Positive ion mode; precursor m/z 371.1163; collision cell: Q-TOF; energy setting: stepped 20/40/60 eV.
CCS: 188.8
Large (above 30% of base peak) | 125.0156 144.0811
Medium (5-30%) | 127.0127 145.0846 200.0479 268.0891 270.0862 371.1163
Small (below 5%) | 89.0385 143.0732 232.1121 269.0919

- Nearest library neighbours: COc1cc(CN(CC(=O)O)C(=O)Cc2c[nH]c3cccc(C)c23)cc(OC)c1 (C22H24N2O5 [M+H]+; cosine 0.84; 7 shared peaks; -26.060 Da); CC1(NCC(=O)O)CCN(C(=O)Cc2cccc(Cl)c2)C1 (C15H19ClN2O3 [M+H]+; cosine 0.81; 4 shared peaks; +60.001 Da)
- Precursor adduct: [M+H]+
- What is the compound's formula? C20H19ClN2O3
- Diagnostic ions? 125.0156 = chlorobenzyl
- What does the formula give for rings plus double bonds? 12
- Compound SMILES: Cc1cccc2[nH]cc(CC(=O)N(CC(=O)O)Cc3ccc(Cl)cc3)c12
